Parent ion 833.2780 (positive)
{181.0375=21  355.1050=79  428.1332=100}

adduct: [2M+Na]+
formula: C21H19N5O4
fragments: 428.1332 C21H19N5NaO4+; 181.0375 C9H6N2NaO+
rdbe: 15
smiles: C(=O)(Nc1ccc(OCC(=O)OC)c2ncccc12)c1ccc2c(c1)nnn2CC
instrument: Bruker timsTOF Pro 2
collision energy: 60 eV
ccs: 277.1
